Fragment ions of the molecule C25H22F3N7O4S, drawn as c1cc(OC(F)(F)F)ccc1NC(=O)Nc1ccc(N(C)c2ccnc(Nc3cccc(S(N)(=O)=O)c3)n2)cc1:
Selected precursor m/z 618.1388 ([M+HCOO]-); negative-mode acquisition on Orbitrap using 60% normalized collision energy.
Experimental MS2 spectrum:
61.970, 4 [NOS-]
65.014, 4
79.981, 12 [H2NO2S-]
84.990, 21 [CF3O-]
132.056, 14 [C7H6N3-]
176.032, 6
196.018, 9
210.034, 100
249.044, 6
263.059, 6
290.127, 36
305.150, 5
353.081, 31
354.088, 7
369.112, 62
395.091, 6
